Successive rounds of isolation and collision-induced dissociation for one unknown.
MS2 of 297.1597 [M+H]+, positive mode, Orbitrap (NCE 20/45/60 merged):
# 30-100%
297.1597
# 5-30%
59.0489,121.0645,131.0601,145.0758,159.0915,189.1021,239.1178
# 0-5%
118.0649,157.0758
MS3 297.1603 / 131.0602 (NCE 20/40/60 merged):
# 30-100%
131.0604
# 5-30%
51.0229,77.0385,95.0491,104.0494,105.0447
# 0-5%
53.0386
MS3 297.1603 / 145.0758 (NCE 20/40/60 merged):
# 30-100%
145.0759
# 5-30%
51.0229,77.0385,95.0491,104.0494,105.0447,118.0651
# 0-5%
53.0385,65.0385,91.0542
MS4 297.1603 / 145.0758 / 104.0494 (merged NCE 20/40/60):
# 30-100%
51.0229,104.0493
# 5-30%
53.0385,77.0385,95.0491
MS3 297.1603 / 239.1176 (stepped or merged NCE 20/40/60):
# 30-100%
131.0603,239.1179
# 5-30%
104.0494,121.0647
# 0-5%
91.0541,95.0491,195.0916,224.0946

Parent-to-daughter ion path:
C18H21N2O2+, minus C10H14O2 gives C8H7N2+
C18H21N2O2+, minus C9H12O2 gives C9H9N2+, minus C2H3N gives C7H6N+
C18H21N2O2+, minus C3H6O gives C15H15N2O+
formula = C18H20N2O2
smiles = COCCn1c(Cc2ccc(OC)cc2)nc2ccccc21
